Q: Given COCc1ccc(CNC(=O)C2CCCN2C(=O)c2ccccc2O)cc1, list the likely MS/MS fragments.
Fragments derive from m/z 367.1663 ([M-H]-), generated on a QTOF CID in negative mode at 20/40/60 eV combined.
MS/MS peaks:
+++ (over 30%): [114.056; 367.166 [C21H23N2O4-]]
++ (5 to 30%): [190.087 [C11H12NO2-]; 215.119 [C13H15N2O-]; 247.145 [C14H19N2O2-]; 270.113]
+ (up to 5%): [93.034 [C6H5O-]; 118.065 [C8H8N-]; 121.029 [C7H5O2-]; 121.065 [C8H9O-]; 220.077; 252.103]
CCS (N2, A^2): 191.9
